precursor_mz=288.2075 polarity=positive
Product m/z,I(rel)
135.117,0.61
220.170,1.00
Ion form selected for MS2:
[M+H]+
How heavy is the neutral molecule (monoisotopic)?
287.1998
What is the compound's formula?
C17H25N3O
Fragment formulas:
220.170 C14H22NO+, 135.117 C10H15+
Which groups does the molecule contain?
amide, imidazole
Inferred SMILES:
O=C(NCCCn1ccnc1)C12CC3CC(CC(C3)C1)C2
Instrument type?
Bruker timsTOF Pro 2
Which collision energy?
40 eV
CCS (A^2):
175.5
